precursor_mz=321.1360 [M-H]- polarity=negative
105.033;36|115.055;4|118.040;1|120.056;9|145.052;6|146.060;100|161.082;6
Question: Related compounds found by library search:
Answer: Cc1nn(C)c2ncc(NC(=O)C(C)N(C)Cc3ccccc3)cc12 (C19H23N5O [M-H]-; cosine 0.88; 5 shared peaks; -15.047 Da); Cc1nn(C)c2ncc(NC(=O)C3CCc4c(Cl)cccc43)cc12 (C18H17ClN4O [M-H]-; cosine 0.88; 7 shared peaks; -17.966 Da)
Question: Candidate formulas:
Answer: C12H23ClF4N2O (-0.7 ppm), C18H18N4O2 (+0.9 ppm), C16H23N2O3P (-4.2 ppm), C13H18F4N4O (+5.0 ppm), C12H23ClN4O4 (+7.7 ppm); 40 CHNOPSFCl formulas within 10 ppm
Question: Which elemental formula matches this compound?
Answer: C18H18N4O2
Question: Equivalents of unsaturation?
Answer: 12
Question: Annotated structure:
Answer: Cc1nn(C)c2ncc(NC(=O)C3OCCc4ccccc43)cc12
Question: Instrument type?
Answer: Bruker timsTOF Pro 2
Question: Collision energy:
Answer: 60 eV
Question: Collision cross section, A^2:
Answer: 183.1
